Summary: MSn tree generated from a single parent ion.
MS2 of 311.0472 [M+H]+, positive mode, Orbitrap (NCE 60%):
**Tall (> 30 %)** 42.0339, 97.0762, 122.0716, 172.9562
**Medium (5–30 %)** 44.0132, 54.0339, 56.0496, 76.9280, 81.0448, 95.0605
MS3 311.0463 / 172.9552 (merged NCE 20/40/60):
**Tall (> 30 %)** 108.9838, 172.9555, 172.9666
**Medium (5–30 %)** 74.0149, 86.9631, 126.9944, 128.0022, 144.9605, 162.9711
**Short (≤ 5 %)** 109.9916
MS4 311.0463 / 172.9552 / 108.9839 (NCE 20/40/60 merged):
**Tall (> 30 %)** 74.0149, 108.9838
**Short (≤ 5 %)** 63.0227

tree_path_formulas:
C13H13Cl2N4O+, minus C6H10N4 gives C7H3Cl2O+, minus CHClO gives C6H2Cl+
1. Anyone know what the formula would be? C13H12Cl2N4O
2. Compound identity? 2,5-dichloro-N'-[(1,3-dimethyl-1H-pyrazol-4-yl)methylene]benzohydrazide
3. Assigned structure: Cc1nn(C)cc1C=NNC(=O)c1cc(Cl)ccc1Cl
